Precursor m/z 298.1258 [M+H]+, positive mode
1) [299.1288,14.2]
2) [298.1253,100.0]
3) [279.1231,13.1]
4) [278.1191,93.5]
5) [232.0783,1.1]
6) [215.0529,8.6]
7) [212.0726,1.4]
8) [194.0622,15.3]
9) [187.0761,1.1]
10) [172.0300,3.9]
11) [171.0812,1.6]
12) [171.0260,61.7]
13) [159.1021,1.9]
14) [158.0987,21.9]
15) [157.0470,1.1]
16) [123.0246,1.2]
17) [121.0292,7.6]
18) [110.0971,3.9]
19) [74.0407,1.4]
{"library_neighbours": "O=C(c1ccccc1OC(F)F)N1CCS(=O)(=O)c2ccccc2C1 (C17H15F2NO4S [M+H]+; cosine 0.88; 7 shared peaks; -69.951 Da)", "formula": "C15H17F2NO3", "precursor_ion": "C15H18F2NO3+", "fragments": "278.1191 C15H17FNO3+, 215.0529 C10H9F2O3+, 171.0260 C8H5F2O2+", "smiles": "C(=O)(c1ccccc1OC(F)F)N1CCOC2(CCC2)C1", "instrument": "Bruker timsTOF Pro 2", "collision_energy": "20 eV", "ccs": "159.9"}
